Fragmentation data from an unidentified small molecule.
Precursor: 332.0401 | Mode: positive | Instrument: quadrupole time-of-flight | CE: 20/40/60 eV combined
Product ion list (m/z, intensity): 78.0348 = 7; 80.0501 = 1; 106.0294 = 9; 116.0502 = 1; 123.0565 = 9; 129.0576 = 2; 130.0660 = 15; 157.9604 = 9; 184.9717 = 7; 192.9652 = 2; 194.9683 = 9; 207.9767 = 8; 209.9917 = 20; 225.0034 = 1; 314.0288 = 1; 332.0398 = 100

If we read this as [M+H]+, the neutral should be 332.0401 - 1.0073 = 331.0328 Da.
The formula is C15H14BrN3O (+2.4 ppm, RDBE 10).
Fragment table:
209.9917 C9H9BrN+, loss of C6H6N2O
157.9604 C5H5BrN+, loss of C10H10N2O
130.0660 C9H8N+, loss of C6H7BrN2O
123.0565 C6H7N2O+, loss of C9H8BrN
106.0294 C6H4NO+, loss of C9H11BrN2
Fragment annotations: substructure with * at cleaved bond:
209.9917 *C(c1cncc(Br)c1)C1CC1
157.9604 *c1cncc(Br)c1
130.0660 *c1cncc(C(*)C2CC2)c1
123.0565 *NC(=O)c1ccncc1
Best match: c1c(Br)cncc1C(NC(=O)c1ccncc1)C1CC1 [C15H14BrN3O]
Some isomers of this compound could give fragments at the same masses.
